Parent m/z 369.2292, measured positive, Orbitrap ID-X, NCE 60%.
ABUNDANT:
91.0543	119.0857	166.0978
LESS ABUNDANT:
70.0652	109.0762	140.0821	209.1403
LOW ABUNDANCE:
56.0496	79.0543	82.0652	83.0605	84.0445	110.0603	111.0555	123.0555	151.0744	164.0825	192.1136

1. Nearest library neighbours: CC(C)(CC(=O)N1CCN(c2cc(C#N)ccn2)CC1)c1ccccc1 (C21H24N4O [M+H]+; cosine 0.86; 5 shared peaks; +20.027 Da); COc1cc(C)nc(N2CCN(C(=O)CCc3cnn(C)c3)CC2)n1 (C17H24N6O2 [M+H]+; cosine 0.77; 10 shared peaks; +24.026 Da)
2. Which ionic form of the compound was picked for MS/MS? [M+H]+
3. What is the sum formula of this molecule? C21H28N4O2
4. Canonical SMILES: COc1cc(C)nc(N2CCN(C(=O)CC(C)(C)c3ccccc3)CC2)n1
